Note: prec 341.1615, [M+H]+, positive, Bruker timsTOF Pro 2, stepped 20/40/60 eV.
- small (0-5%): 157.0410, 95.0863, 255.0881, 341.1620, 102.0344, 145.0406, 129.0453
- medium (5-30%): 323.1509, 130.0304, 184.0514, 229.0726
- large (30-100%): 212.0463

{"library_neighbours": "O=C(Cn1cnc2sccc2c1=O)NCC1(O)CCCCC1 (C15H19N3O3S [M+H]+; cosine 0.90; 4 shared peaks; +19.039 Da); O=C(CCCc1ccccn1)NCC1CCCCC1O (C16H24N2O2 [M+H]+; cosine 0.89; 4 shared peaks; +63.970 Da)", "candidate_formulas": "C18H20N4O3 (+2.0 ppm), C15H27ClF2N2S (-2.7 ppm), C14H24F3N2O2P (+4.3 ppm), C17H24O7 (+5.9 ppm), C11H25FN6OS2 (+7.9 ppm); 50 CHNOPSFCl formulas within 10 ppm", "formula": "C18H20N4O3", "precursor_ion": "C18H21N4O3+", "fragments": "323.1509 C18H19N4O2+; 212.0463 C11H6N3O2+; 184.0514 C10H6N3O+", "name": "N-[1-(1-hydroxycyclobutyl)propan-2-yl]-5-oxo-1H,5H-pyrazolo[1,5-a]quinazoline-3-carboxamide", "smiles": "CC(CC1(O)CCC1)NC(=O)c1c[nH]n2c1nc(=O)c1ccccc12"}
